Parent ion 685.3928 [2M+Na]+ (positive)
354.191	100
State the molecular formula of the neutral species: C17H25N5O2
Which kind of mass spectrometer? Bruker timsTOF Pro 2
Energy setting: stepped 20/40/60 eV
CCS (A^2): 260.7
